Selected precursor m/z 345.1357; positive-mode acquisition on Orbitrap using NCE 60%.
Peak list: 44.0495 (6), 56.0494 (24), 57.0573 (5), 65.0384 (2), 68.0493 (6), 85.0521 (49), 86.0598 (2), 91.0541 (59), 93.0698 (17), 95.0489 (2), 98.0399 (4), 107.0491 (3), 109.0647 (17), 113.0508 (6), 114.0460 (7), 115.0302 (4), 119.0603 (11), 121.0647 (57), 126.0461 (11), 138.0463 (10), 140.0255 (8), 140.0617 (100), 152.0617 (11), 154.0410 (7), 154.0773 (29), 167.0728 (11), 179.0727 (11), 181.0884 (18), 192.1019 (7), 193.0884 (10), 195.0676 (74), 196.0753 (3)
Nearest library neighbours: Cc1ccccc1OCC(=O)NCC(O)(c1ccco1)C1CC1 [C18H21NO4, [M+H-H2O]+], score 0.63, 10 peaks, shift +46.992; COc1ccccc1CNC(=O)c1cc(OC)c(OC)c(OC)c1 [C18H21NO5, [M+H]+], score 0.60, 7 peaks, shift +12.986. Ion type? [M+H]+. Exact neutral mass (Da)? 344.1285. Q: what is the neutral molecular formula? C17H17FN4O3. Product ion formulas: 195.0676 C8H8FN4O+, 140.0617 C6H7FN3+, 121.0647 C8H9O+, 91.0541 C7H7+, 85.0521 C4H7NO+. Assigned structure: Cc1ccccc1OCC(=O)N1CCN(c2ncc(F)cn2)C(=O)C1.
